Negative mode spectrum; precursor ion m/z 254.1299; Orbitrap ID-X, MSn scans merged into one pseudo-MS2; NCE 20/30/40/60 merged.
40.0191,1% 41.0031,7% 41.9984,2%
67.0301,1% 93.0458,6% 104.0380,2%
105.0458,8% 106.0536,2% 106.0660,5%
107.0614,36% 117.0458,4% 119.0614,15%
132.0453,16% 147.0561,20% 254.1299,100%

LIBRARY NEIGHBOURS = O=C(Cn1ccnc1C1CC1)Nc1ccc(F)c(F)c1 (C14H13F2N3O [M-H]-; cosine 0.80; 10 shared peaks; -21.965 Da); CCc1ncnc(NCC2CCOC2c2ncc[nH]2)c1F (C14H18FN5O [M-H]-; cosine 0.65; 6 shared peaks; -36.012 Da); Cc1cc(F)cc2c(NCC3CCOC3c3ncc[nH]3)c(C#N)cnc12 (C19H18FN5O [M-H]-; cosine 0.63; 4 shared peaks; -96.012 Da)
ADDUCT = [M-H]-
FORMULA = C15H17N3O
PRECURSOR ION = C15H16N3O-
GROUPS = amide, benzene ring, imidazole
SMILES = Cc1ccccc1NC(=O)Cn1ccnc1C1CC1
